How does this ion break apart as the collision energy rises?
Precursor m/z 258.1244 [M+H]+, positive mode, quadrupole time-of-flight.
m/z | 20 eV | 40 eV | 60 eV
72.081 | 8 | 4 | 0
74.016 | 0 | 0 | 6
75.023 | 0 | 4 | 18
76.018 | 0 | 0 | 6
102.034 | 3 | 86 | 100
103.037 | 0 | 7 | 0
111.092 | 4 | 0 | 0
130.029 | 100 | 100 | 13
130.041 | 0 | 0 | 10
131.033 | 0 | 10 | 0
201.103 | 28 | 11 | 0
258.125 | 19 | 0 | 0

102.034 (C7H4N+) becomes the base peak at high energy, while 130.029 (C8H4NO+) holds that role at low energy.
Fragments	201.103 C12H13N2O+; 130.029 C8H4NO+; 102.034 C7H4N+; 75.023 C6H3+
Formula	C14H15N3O2
Smiles	CC1CN(C(=O)c2cccc(C#N)c2)CC(=O)N1C
